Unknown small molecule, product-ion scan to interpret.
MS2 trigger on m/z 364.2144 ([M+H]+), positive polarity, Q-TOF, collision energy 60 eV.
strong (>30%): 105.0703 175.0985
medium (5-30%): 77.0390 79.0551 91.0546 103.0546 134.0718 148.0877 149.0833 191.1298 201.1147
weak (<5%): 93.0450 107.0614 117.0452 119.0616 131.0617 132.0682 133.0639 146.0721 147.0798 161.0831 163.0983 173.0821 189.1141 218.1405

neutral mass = 363.2059
fragments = 175.0985 C9H11N4+; 149.0833 C7H9N4+; 148.0877 C8H10N3+; 134.0718 C7H8N3+; 105.0703 C8H9+; 103.0546 C8H7+; 79.0551 C6H7+; 77.0390 C6H5+
diagnostic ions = 91.0546 = benzyl/tropylium, 77.0390 = phenyl
formula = C21H25N5O
rdbe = 12
smiles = Cc1nnc(N2CCN(C(=O)CC(C)c3ccccc3)CC2)c(C#N)c1C
